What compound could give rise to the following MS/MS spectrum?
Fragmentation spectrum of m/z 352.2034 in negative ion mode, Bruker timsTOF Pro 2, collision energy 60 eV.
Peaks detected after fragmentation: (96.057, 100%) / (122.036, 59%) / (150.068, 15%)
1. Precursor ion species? [M-H]-
2. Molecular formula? C21H27N3O2
3. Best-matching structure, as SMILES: Cc1cnn(C2CCCc3ccccc32)c1NC(=O)CCC1CCCO1
